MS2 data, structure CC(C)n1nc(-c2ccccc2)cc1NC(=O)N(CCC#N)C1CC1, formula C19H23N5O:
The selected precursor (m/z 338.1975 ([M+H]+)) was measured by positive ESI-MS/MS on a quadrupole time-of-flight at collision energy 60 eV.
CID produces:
mass/charge  Abundance
69.008       14
70.066       9
77.039       31
91.055       19
103.055      13
104.050      8
116.050      25
117.057      13
118.066      32
130.067      4
131.061      9
132.045      5
141.046      9
143.061      29
144.045      5
145.040      20
158.070      9
168.056      15
186.067      100
